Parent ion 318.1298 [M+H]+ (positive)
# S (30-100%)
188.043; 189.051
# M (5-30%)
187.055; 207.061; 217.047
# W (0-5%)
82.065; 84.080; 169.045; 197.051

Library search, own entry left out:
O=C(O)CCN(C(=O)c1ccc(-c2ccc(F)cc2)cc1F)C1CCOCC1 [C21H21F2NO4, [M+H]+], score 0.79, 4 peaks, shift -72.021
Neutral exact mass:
317.1227
Candidate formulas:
C18H17F2NO2 (-0.7 ppm), C10H19ClF3N5O (-1.6 ppm), C13H23N3O2S2 (-2.0 ppm), C12H23Cl2F2N3 (-3.7 ppm), C10H24NO8P (-4.5 ppm); 25 CHNOPSFCl formulas within 5 ppm
Anyone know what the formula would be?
C18H17F2NO2
Inferred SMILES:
O=C(c1cccc(-c2c(F)cccc2F)c1)N1CCCC(O)C1
Instrument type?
Orbitrap ID-X
CE:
NCE 60%
